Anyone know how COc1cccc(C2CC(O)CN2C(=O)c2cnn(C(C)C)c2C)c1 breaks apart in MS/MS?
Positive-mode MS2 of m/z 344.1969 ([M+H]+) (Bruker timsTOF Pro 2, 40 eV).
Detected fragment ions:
MAJOR, above 30% of base peak: m/z 109.0402, 151.0875
MODERATE, 5-30%: m/z 135.0814
MINOR, below 5%: m/z 144.0571, 188.0830, 159.0804, 122.0723, 164.1194
Collision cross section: 186.3
